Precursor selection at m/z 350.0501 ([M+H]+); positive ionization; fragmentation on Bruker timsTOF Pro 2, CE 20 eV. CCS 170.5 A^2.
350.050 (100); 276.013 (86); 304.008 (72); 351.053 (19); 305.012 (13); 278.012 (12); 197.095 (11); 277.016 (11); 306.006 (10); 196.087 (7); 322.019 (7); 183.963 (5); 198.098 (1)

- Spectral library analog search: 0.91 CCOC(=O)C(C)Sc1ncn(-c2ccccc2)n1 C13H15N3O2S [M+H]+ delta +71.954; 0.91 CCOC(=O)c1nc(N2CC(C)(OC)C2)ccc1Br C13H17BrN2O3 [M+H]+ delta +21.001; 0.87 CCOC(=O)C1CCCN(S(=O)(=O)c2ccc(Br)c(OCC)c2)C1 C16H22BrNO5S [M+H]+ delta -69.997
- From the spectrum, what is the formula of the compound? C15H16BrN3O2
- Annotated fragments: 322.019 C13H13BrN3O2+, 304.008 C13H11BrN3O+, 276.013 C12H11BrN3+, 196.087 C12H10N3+, 183.963 C6H5BrN2+
- NEUTRAL_LOSSES: C2H4 (ethylene) to 322.019; C2H6O (ethanol) to 304.008
- Contained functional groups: ester; pyridine; aryl bromide
- Annotated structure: c1(Br)ccc(N(C)Cc2ccncc2)nc1C(=O)OCC
